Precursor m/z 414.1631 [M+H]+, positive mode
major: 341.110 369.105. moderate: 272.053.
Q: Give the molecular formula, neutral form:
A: C19H22F3N3O4
Q: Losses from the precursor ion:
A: C2H7N (dimethylamine or ethylamine) to 369.105
Q: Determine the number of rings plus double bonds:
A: 9
Q: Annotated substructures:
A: amide; methoxy; benzene ring; trifluoromethyl
Q: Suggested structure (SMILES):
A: COCCN(CC(=O)N(C)C)C(=O)c1nc(-c2cccc(C(F)(F)F)c2)oc1C
Q: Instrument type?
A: Orbitrap ID-X
Q: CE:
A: NCE 20%
